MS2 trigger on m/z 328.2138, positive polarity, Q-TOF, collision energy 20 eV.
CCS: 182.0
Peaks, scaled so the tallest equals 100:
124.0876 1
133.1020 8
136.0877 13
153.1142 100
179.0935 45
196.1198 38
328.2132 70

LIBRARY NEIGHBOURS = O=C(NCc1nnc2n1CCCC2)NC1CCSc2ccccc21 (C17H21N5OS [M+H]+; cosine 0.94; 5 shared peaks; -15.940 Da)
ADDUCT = [M+H]+
CANDIDATE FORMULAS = C18H25N5O (+1.9 ppm), C17H30ClN3O (-3.7 ppm), C12H27F2N5O3 (-5.1 ppm), C15H29N5OS (-8.4 ppm); 17 CHNOPSFCl formulas within 10 ppm
FORMULA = C18H25N5O
PRECURSOR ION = C18H26N5O+
GROUPS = urea; benzene ring
SMILES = Cc1cc(C)cc(C(C)NC(=O)NCc2nnc3n2CCCC3)c1
